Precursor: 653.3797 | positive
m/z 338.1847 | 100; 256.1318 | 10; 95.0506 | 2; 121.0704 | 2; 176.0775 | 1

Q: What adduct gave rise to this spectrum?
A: [2M+Na]+
Q: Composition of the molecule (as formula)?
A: C18H25N3O2
Q: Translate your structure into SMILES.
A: COc1ccccc1CC(C)(C)NC(=O)CCn1cc(C)cn1
Q: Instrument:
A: Bruker timsTOF Pro 2
Q: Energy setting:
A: 60 eV
Q: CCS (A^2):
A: 258.9
